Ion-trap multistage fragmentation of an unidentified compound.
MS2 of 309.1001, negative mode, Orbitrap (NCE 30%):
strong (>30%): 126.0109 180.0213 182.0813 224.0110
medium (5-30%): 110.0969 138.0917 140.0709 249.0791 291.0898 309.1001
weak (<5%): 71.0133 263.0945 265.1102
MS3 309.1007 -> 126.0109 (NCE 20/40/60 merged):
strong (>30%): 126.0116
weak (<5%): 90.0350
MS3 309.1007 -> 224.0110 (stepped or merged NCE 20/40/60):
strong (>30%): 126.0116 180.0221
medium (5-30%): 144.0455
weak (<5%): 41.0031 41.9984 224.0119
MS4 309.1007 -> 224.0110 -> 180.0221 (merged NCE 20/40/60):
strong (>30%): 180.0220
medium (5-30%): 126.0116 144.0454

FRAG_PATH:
C15H18ClN2O3- -(C9H13NO3)-> C6H5ClN-
C15H18ClN2O3- -(C5H11N)-> C10H7ClNO3- -(CO2)-> C9H7ClNO-
{"adduct": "[M-H]-", "formula": "C15H19ClN2O3", "smiles": "O=C(CC(NC1CCCC1)C(=O)O)Nc1cccc(Cl)c1"}
